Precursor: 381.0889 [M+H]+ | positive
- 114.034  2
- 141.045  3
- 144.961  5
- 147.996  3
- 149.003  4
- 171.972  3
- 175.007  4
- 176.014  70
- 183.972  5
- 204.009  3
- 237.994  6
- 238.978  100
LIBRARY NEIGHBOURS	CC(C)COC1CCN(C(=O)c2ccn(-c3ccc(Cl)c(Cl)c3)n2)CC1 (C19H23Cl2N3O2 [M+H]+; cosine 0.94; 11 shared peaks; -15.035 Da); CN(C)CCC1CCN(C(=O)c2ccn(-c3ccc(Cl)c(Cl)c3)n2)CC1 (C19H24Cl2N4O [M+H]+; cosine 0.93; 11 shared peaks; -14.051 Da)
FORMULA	C17H18Cl2N4O2
PRECURSOR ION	C17H19Cl2N4O2+
FRAGMENTS	238.978 C10H5Cl2N2O+; 237.994 C10H6Cl2N3+; 144.961 C6H3Cl2+
SMILES	CCN1CCCN(C(=O)c2ccn(-c3ccc(Cl)cc3Cl)n2)CC1=O
NAME	4-[1-(2,4-dichlorophenyl)-1H-pyrazole-3-carbonyl]-1-ethyl-1,4-diazepan-2-one
INSTRUMENT	Bruker timsTOF Pro 2
COLLISION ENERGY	60 eV
CCS	184.0
